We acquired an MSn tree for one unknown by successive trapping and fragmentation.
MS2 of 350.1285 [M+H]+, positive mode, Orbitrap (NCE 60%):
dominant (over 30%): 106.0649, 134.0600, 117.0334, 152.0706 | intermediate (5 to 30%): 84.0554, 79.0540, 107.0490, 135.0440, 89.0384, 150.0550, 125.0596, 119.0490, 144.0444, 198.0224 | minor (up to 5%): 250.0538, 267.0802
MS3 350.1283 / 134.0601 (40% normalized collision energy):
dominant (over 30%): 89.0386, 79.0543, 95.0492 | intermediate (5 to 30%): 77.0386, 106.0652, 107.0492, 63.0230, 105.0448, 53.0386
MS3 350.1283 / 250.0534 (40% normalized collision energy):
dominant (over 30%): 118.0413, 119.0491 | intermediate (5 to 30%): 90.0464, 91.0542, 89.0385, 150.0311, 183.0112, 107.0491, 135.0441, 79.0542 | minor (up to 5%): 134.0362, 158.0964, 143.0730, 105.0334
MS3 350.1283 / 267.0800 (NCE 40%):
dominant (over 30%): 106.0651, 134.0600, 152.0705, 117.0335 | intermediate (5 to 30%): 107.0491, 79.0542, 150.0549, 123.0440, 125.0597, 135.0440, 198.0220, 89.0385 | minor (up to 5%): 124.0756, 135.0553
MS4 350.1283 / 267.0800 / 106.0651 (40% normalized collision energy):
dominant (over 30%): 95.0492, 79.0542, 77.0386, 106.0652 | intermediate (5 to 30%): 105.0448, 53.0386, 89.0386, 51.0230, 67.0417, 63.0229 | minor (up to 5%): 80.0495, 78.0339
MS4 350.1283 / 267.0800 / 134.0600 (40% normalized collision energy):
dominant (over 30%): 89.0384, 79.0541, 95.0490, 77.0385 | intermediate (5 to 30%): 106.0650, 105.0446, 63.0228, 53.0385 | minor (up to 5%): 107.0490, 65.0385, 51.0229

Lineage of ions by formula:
C15H20N5O3S+, minus C7H12N4O2S gives C8H8NO+
C15H20N5O3S+, minus C3H8N4 gives C12H12NO3S+
C15H20N5O3S+, minus C3H5N3 gives C12H15N2O3S+, minus C5H7NO3S gives C7H8N+
C15H20N5O3S+, minus C3H5N3 gives C12H15N2O3S+, minus C4H7NO2S gives C8H8NO+
1. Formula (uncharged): C15H19N5O3S
2. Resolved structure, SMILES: Cc1ccc(S(=O)(=O)N2CCCC2c2nncn2C)cc1C(N)=O
